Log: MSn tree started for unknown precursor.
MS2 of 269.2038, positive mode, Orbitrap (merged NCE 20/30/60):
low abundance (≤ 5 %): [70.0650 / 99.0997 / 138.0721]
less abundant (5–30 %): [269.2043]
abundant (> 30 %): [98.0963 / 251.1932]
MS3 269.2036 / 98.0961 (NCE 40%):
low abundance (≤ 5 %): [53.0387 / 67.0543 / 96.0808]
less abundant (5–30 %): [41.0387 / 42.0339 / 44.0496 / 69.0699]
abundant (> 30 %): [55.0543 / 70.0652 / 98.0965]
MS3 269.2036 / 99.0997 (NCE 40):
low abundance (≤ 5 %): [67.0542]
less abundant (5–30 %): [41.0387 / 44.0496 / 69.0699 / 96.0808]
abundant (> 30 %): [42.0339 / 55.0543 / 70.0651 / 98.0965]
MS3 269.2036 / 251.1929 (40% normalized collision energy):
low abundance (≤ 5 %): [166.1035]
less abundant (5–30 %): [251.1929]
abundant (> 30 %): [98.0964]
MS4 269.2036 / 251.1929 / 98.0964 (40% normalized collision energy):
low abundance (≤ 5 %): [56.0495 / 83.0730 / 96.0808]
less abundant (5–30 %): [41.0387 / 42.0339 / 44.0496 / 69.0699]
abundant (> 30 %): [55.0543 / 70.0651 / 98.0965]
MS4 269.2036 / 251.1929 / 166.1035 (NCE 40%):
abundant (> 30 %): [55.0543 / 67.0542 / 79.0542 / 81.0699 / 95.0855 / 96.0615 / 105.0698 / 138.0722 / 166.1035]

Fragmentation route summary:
C13H26BN2O3+, minus C7H14BNO3 gives C6H12N+
C13H26BN2O3+, minus H2O gives C13H24BN2O2+, minus C7H12BNO2 gives C6H12N+
C13H26BN2O3+, minus H2O gives C13H24BN2O2+, minus C5H11N gives C8H13BNO2+
State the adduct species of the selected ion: [M+H-H2O]+. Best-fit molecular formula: C13H27BN2O4. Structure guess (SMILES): NC(CCCCB(O)O)(CCN1CCCCC1)C(=O)O. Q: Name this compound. Arginase inhibitor 1.
